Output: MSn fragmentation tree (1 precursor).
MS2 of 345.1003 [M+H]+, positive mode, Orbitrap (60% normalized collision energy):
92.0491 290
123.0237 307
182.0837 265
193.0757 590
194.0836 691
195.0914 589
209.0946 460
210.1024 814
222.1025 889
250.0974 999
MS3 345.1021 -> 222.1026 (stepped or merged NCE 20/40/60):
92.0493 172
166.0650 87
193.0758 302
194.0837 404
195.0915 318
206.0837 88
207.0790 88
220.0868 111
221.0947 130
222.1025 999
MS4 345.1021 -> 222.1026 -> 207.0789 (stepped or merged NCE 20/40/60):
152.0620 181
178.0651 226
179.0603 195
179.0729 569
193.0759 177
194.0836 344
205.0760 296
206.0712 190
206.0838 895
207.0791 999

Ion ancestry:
C16H17N4O3S+ -(C2H5NO3S)-> C14H12N3+ -(CH3)-> C13H9N3+
{"formula": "C16H16N4O3S", "smiles": "CNS(=O)(=O)CC(=O)Nc1ccc(-n2ncc3ccccc32)cc1"}
